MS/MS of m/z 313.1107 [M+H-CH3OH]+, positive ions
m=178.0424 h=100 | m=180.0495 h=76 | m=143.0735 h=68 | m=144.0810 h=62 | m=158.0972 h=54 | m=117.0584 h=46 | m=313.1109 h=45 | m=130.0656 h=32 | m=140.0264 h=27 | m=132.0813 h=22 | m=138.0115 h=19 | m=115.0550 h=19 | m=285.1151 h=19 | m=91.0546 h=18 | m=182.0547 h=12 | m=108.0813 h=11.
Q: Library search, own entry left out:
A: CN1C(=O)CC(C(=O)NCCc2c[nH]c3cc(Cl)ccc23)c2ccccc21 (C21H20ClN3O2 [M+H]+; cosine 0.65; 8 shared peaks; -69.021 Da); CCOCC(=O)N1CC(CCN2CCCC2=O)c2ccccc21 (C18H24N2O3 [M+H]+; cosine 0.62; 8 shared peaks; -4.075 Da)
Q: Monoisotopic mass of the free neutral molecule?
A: 344.1292
Q: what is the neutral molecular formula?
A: C19H21ClN2O2
Q: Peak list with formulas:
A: 178.0424 C10H9ClN+, 144.0810 C10H10N+, 143.0735 C10H9N+
Q: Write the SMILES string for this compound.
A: COCc1cccc(NC2CCCN(c3ccccc3Cl)C2=O)c1
Q: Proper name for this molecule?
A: 1-(2-chlorophenyl)-3-{[3-(methoxymethyl)phenyl]amino}piperidin-2-one
Q: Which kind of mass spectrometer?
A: Bruker timsTOF Pro 2
Q: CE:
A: stepped 20/40/60 eV
Q: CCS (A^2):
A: 165.9
